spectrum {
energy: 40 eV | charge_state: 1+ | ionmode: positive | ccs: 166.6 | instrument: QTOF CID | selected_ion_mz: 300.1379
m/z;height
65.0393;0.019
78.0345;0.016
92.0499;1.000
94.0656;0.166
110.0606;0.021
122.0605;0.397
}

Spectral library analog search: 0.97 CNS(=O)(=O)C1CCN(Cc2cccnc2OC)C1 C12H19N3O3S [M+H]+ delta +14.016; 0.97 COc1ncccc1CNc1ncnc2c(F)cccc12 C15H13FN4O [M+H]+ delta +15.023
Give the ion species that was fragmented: [M+H]+
Proposed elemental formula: C13H21N3O3S
Main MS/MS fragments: 122.0605 C7H8NO+, 94.0656 C6H8N+, 92.0499 C6H6N+
Functional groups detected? methoxy; tertiary amine; sulfonamide; pyridine; pyrrolidine
Which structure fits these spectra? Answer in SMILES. CCNS(=O)(=O)C1CCN(Cc2cccnc2OC)C1
What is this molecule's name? N-ethyl-1-[(2-methoxypyridin-3-yl)methyl]pyrrolidine-3-sulfonamide
